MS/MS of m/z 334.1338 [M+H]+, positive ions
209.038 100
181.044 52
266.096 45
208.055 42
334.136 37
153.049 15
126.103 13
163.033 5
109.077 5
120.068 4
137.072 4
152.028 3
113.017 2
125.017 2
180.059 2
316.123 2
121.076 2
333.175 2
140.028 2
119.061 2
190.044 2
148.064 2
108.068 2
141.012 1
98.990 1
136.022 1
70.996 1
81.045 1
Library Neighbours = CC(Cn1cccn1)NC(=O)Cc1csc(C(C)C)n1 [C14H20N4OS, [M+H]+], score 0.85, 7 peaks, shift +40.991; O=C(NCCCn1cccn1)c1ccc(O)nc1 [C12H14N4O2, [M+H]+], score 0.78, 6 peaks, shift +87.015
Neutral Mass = 333.1259
Candidate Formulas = C15H19N5O2S (+1.7 ppm), C10H14F3N9O (-2.5 ppm), C12H18ClF2N7 (-4.5 ppm), C17H17F2N3O2 (-7.1 ppm), C15H24FNO2S2 (+9.8 ppm); 56 CHNOPSFCl formulas within 10 ppm
Formula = C15H19N5O2S
Groups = amide; lactam; pyrazole; thiazole
Smiles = CC(Cn1cccn1)NC(=O)Cc1csc(N2CCCC2=O)n1
Instrument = Bruker timsTOF Pro 2
Collision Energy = 20/40/60 eV combined
Ccs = 173.3
